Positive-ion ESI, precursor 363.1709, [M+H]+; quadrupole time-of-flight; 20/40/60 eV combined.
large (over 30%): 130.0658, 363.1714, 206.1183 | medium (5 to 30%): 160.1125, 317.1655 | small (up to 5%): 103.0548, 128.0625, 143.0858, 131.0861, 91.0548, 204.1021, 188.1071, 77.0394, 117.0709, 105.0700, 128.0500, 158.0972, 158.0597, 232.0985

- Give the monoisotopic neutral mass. 362.1630
- Ion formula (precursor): C22H23N2O3+
- Major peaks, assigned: 317.1655 C21H21N2O+; 206.1183 C12H16NO2+; 160.1125 C11H14N+; 130.0658 C9H8N+; 103.0548 C8H7+
- m/z 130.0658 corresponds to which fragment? C9H8N+
- What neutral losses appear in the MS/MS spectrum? CH2O2 (formic acid (or H2O + CO)) to 317.1655
- Predicted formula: C22H22N2O3
- Structure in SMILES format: O=C(Cc1c[nH]c2ccccc12)N1CCC(C(=O)O)(c2ccccc2)CC1
- Assigned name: 1-[2-(1H-indol-3-yl)acetyl]-4-phenylpiperidine-4-carboxylic acid
